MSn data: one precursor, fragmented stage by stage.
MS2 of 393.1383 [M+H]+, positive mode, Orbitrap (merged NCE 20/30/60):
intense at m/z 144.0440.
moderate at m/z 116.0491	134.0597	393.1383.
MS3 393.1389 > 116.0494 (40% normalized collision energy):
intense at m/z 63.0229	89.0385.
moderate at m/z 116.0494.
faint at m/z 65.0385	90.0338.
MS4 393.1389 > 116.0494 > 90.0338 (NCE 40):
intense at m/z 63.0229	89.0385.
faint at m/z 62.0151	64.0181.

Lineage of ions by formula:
C21H21N4O2S+ -(C13H15N3O2S)-> C8H6N+ -(C2H2)-> C6H4N+
{"formula": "C21H20N4O2S", "smiles": "O=C(c1cc2ccccn2c1)N1CCCC(Cc2nc(-c3ccsc3)no2)C1"}
